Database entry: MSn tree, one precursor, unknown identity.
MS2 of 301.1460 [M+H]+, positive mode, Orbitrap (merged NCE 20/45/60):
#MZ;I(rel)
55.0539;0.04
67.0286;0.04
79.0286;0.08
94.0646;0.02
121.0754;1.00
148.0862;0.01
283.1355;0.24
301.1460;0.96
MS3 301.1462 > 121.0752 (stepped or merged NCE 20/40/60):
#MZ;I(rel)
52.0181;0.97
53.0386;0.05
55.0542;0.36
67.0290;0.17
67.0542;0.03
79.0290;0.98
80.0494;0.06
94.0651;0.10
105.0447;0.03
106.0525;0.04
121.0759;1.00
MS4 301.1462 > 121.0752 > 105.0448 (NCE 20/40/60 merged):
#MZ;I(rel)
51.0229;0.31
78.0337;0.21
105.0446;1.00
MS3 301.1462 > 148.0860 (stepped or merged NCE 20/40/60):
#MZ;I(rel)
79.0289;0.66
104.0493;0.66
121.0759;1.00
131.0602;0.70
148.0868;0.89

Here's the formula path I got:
C16H18FN4O+ -(C8H8FNO)-> C8H10N3+
Give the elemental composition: C16H17FN4O
Predicted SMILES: Cc1ccc(NC(=O)c2cc(N3CCCC3)ncn2)cc1F
